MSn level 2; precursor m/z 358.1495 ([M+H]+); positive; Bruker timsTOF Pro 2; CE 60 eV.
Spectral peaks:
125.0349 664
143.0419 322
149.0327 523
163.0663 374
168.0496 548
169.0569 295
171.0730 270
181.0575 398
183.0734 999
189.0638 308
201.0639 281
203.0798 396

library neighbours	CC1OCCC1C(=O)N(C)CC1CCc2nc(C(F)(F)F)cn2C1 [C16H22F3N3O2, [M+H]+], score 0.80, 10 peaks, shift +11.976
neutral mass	357.1413
formula	C15H18F3N5O2
fragments	183.0734 C9H9F2N2+, 149.0327 C5H4F3N2+, 125.0349 C5H5N2O2+
smiles	Cc1conc1NC(=O)N(C)CC1CCc2nc(C(F)(F)F)cn2C1
